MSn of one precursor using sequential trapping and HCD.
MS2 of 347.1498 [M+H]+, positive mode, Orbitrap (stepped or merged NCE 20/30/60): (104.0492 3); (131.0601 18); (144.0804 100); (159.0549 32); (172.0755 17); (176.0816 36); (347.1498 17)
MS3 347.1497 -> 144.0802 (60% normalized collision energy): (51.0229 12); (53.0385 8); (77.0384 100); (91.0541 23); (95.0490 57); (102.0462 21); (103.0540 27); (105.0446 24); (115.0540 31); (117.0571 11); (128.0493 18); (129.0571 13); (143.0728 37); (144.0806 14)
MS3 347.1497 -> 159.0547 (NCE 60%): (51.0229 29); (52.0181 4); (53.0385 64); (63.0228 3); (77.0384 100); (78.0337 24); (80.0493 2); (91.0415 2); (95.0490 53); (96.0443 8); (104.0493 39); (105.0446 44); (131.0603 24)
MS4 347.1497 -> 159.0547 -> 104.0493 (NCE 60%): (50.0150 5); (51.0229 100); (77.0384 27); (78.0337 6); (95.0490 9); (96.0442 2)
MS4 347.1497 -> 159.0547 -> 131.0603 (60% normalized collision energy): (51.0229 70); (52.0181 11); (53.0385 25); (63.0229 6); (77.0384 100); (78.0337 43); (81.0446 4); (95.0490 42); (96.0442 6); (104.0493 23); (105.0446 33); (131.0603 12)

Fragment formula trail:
C20H19N4O2+ -(C10H9N3O2)-> C10H10N+
C20H19N4O2+ -(C11H12N2O)-> C9H7N2O+ -(C2HNO)-> C7H6N+
C20H19N4O2+ -(C11H12N2O)-> C9H7N2O+ -(CO)-> C8H7N2+
formula	C20H18N4O2
smiles	Cn1cc(CC(=O)NCc2nccnc2-c2ccco2)c2ccccc21
